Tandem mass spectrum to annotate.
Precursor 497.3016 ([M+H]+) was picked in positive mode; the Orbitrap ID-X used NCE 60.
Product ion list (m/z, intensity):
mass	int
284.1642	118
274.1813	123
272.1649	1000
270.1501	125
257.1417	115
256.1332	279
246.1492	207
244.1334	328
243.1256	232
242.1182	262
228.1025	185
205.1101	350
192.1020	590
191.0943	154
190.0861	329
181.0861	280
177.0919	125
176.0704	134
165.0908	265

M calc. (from [M+H]+): 497.3016 - 1.0073 = 496.2943 Da
60 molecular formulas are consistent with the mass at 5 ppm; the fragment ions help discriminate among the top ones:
C22H40N8O3S -0.2 ppm, 100%
C29H40N2O5 +1.2 ppm, 100%
C27H42F2N2O2S +1.6 ppm, 100%
C23H41N6O4P +3.3 ppm, 100%
C22H43ClF2N6S +3.4 ppm, 95%
Equal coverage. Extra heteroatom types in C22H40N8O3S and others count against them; C29H40N2O5 stands (+1.2 ppm, RDBE 11).
Assign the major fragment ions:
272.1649 C17H22NO2+, loss of C12H19NO3
256.1332 C16H18NO2+, loss of C13H23NO3
244.1334 C15H18NO2+, loss of C14H23NO3
205.1101 C12H15NO2+, loss of C17H26NO3
192.1020 C11H14NO2+, loss of C18H27NO3
190.0861 C11H12NO2+, loss of C18H29NO3
165.0908 C10H13O2+, loss of C19H28N2O3
Substructure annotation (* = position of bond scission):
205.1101 *CC1NCCc2cc(OC)c(OC)cc21
192.1020 *C1NCCc2cc(OC)c(OC)cc21
190.0861 *C1NCCc2cc(OC)c(OC)cc21
State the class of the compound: Alkaloids and derivatives > Emetine alkaloids
Best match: challenge-213 (C29H40N2O5), SMILES CCC1C[N+]2([O-])CCc3cc(OC)c(OC)cc3C2CC1CC1NCCc2cc(OC)c(OC)cc21
